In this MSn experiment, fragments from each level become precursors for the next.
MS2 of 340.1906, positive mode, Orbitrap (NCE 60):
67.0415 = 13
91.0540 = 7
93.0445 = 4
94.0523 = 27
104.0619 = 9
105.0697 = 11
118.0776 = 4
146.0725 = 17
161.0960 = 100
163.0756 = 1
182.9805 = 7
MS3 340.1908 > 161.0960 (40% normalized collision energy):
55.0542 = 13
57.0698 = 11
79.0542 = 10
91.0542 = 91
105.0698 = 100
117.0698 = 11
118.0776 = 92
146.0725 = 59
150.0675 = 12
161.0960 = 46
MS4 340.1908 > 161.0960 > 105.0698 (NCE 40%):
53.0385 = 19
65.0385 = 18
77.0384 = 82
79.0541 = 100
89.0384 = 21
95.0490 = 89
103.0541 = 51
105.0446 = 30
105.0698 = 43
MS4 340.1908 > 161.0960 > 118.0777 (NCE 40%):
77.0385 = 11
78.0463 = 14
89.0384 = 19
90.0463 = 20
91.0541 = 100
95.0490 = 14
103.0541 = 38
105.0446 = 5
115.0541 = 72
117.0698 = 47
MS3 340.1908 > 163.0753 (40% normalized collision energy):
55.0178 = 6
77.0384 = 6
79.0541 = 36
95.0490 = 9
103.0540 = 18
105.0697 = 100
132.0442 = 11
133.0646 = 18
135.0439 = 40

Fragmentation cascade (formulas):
C21H26NO3+ -(C10H13NO2)-> C11H13O+ -(C3H4O)-> C8H9+
C21H26NO3+ -(C10H13NO2)-> C11H13O+ -(C2H3O)-> C9H10+
C21H26NO3+ -(C11H15NO)-> C10H11O2+
ADDUCT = [M+H]+
FORMULA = C21H25NO3
NAME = 4-tert-butyl-N-(6-propyl-1,3-benzodioxol-5-yl)benzamide
SMILES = c1(C(=O)Nc2cc3c(cc2CCC)OCO3)ccc(C(C)(C)C)cc1
